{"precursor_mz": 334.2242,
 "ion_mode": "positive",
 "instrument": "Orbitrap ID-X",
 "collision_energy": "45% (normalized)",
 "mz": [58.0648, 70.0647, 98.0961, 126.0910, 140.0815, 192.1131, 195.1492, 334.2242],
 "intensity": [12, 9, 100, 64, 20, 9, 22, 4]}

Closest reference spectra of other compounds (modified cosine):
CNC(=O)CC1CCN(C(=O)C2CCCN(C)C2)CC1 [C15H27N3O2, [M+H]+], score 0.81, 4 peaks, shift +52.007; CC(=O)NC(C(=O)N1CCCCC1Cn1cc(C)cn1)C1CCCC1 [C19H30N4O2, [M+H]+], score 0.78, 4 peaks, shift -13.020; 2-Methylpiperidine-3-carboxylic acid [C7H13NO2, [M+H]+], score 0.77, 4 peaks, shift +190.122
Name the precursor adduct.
[M+H]+
Molecular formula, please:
C17H27N5O2
MS2 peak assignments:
195.1492 C11H19N2O+, 192.1131 C10H14N3O+, 140.0815 C6H10N3O+, 126.0910 C7H12NO+, 98.0961 C6H12N+, 70.0647 C4H8N+, 58.0648 C3H8N+
Telltale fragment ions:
70.0647 = pyrrolinium (proline/pyrrolidine immonium)
Detected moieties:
amide; tertiary amine; piperidine; pyrrolidine
SMILES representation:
CN1CCCC(C(=O)N2CCC(Oc3ccc(N(C)C)nn3)C2)C1
